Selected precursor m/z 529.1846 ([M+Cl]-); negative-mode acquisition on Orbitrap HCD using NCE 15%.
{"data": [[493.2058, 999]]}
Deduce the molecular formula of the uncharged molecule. C25H34O10. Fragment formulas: 493.2058 C25H33O10-. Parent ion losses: ClH (hydrogen chloride) to 493.2058. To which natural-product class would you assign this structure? Shikimates and Phenylpropanoids / Diarylheptanoids. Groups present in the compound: phenol; alcohol; glycoside; benzene ring. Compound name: Rubranoside A. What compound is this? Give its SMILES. C(CCc1ccc(O)c(O)c1)CC(CCc1ccc(O)c(O)c1)OC1OC(CO)C(O)C(O)C1O. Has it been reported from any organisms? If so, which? Alnus hirsuta, Alnus firma, Alnus rubra, Alnus japonica.
